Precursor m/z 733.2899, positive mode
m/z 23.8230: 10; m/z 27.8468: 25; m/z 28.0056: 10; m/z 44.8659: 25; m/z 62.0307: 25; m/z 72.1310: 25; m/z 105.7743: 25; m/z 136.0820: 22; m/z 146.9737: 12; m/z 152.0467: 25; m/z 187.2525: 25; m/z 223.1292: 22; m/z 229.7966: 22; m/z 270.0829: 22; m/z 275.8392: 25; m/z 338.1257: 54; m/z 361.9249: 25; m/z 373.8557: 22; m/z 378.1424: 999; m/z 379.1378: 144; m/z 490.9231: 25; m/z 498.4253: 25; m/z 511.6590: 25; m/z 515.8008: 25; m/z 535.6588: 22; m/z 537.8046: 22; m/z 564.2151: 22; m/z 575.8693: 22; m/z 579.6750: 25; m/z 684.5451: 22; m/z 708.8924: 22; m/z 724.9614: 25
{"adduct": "[2M+Na]+", "formula": "C17H20F3N3O2", "groups": "amide, primary amine, benzene ring, piperidine, trifluoromethyl", "smiles": "c12ccc(C(=O)N3CC(N)CCC3C(F)(F)F)cc1CCN2C(C)=O", "instrument": "Bruker timsTOF Pro 2", "collision_energy": "40 eV", "ccs": "263.2"}
